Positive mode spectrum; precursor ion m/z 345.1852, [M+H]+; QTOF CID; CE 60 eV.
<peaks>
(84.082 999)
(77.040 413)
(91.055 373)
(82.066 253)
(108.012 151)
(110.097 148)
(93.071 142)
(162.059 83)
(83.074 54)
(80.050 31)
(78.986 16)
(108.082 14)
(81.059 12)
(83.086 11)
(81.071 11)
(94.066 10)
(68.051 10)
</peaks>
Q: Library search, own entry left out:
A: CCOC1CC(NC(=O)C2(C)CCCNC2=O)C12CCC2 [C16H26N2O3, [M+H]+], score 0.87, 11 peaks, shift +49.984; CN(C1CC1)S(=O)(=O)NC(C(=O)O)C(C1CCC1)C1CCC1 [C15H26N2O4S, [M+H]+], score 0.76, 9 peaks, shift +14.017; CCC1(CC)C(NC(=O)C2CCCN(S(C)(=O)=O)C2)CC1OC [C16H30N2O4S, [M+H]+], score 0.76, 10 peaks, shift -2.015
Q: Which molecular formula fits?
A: C16H28N2O4S
Q: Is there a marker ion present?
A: 84.082 = tetrahydropyridinium (piperidine type)
Q: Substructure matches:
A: amide; sulfonamide; piperidine
Q: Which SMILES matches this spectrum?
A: C1CCC12C(NC(=O)C1CCN(S(C)(=O)=O)CC1)CC2OCC
Q: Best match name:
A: N-{3-ethoxyspiro[3.3]heptan-1-yl}-1-methanesulfonylpiperidine-4-carboxamide
